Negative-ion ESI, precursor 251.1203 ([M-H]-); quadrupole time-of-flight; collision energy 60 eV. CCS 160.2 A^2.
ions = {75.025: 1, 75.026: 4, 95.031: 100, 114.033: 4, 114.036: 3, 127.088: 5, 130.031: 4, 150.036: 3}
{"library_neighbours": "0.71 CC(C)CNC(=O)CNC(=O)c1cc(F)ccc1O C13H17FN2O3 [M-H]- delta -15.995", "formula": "C13H17FN2O2", "fragments": "150.036 C8H5FNO-, 127.088 C6H11N2O-, 95.031 C6H4F-", "smiles": "CC(C)(C)NC(=O)CNC(=O)c1ccc(F)cc1", "name": "N-tert-butyl-2-[(4-fluorophenyl)formamido]acetamide"}
